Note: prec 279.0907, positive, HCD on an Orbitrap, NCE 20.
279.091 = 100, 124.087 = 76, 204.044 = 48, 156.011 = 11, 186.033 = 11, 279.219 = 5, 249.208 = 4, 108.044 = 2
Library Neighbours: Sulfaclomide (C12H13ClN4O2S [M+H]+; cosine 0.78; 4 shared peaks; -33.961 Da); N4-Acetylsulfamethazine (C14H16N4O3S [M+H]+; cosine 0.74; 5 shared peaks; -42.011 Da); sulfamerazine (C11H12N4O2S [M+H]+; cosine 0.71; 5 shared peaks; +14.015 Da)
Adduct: [M+H]+
Candidate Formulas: C9H18ClF3N2S (+1.0 ppm), C12H14N4O2S (-1.2 ppm), C7H17F3N4S2 (-4.5 ppm); 19 CHNOPSFCl formulas within 5 ppm
Formula: C12H14N4O2S
Fragments: 186.033 C6H8N3O2S+; 156.011 C6H6NO2S+; 124.087 C6H10N3+
Class: Benzenesulfonamides
Smiles: Cc1cc(NS(=O)(=O)c2ccc(N)cc2)nc(C)n1
Name: Sulfisomidine
